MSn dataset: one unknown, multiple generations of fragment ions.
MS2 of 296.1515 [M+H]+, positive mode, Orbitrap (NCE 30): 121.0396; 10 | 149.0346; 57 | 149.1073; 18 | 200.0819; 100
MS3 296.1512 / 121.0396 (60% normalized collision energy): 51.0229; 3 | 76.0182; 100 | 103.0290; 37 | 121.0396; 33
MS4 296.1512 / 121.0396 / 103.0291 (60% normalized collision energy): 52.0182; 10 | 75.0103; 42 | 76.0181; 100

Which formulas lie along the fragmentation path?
C16H18N5O+, minus C10H13N3 gives C6H5N2O+, minus H2O gives C6H3N2+
Which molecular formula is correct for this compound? C16H17N5O
Write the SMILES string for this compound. Cc1n[nH]c(C)c1C1CCCN1C(=O)c1ccc(C#N)cn1
